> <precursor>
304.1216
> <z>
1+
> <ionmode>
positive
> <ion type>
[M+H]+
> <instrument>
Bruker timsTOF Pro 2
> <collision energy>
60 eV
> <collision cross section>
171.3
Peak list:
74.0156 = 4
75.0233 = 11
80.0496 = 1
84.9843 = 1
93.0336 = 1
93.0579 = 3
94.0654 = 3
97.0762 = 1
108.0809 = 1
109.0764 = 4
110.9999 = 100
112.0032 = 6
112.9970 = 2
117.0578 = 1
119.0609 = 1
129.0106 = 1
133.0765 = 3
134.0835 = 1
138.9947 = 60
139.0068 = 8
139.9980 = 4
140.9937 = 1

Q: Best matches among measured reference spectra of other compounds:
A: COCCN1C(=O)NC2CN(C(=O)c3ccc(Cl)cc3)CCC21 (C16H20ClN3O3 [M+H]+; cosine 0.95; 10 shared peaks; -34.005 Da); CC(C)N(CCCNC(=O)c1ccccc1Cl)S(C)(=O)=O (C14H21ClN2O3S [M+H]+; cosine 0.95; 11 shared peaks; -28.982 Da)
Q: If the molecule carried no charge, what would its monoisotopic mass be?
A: 303.1138
Q: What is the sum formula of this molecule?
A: C16H18ClN3O
Q: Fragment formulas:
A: 138.9947 C7H4ClO+, 110.9999 C6H4Cl+, 109.0764 C6H9N2+, 75.0233 C6H3+, 74.0156 C6H2+
Q: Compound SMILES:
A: Cc1n[nH]c(C)c1C1CCCN1C(=O)c1ccccc1Cl
Q: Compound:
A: 4-[1-(2-chlorobenzoyl)pyrrolidin-2-yl]-3,5-dimethyl-1H-pyrazole
